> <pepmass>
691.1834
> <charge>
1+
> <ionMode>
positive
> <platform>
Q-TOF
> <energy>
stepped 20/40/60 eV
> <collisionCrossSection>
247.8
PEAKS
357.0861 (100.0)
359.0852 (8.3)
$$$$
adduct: [2M+Na]+
formula: C14H17F3N2O2S
